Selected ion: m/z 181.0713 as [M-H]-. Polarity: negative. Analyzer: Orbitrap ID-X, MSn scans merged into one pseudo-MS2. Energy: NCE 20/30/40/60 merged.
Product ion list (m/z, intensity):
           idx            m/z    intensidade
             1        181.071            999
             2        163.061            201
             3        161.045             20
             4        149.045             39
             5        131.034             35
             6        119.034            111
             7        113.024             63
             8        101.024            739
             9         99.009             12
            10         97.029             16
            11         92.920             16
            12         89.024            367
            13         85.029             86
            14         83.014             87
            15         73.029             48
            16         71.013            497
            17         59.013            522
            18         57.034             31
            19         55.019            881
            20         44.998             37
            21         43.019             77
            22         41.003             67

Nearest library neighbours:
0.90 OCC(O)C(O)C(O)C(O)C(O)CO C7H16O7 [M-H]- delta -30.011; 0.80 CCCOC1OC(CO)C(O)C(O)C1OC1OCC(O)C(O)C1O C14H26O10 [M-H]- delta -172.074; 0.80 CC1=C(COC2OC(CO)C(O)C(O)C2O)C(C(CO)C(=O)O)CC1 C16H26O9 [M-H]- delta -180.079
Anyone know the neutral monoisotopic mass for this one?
182.0790
Neutral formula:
C6H14O6
Can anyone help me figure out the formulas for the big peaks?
101.024 C4H5O3-; 59.013 C2H3O2-; 55.019 C3H3O-
Which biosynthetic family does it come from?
Carbohydrates; Saccharides
Best-matching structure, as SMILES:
C(O)(CO)C(O)C(O)C(O)CO
Exam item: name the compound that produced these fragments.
Allitol
